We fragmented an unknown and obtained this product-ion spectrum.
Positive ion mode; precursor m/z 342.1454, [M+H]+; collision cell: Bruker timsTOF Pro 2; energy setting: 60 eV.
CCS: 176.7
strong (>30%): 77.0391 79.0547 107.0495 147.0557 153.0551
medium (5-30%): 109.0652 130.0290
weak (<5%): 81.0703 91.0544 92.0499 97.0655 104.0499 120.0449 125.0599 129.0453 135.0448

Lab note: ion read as [M+H]+, so M = 342.1454 - 1.0073 = 341.1381 Da.
We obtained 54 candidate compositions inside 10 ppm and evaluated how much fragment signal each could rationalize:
C18H19N3O4 +1.7 ppm, 100%
C15H20FN3O5 -1.7 ppm, 100%
C16H21F2N3OS +2.3 ppm, 98%
C12H20N7O3P +4.7 ppm, 100%
C11H16FN9O3 +6.2 ppm, 100%
Equal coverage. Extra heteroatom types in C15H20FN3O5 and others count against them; C18H19N3O4 stands (+1.7 ppm, RDBE 11).
My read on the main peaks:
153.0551 C8H9O3+, loss of C10H11N3O
147.0557 C8H7N2O+, loss of C10H13NO3
130.0290 C8H4NO+, loss of C10H16N2O3
109.0652 C7H9O+, loss of C11H11N3O3
107.0495 C7H7O+, loss of C11H13N3O3
79.0547 C6H7+, loss of C12H13N3O4
77.0391 C6H5+, loss of C12H15N3O4; phenyl
Fragment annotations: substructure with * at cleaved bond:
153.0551 *C(C)c1cc(C)c(C(=O)O)o1
147.0557 *c1nc2ccccc2c(=O)[nH]1
109.0652 *c1oc(C(*)C)cc1C
107.0495 *c1oc(C(*)C)cc1C
Correct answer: Cc1cc(C(C)N(C)Cc2nc3ccccc3c(=O)[nH]2)oc1C(=O)O with formula C18H19N3O4
